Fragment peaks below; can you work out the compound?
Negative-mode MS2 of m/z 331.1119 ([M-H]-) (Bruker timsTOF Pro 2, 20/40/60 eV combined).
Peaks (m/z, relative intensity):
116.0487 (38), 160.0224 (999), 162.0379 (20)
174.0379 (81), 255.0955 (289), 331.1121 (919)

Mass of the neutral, [M-H]- basis: 331.1119 + 1.0073 = 332.1192 Da
Mass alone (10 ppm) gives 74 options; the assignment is C17H20N2O3S, error -0.9 ppm, RDBE 9.
Main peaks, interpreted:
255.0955 C15H15N2S-, loss of C2H4O3
174.0379 C10H8NS-, loss of C7H11NO3
160.0224 C9H6NS-, loss of C8H13NO3
Compound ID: 3-(methoxymethyl)-1-[(5-phenyl-1,3-thiazol-2-yl)methyl]pyrrolidine-3-carboxylic acid; molecular formula C17H20N2O3S; SMILES COCC1(C(=O)O)CCN(Cc2ncc(-c3ccccc3)s2)C1
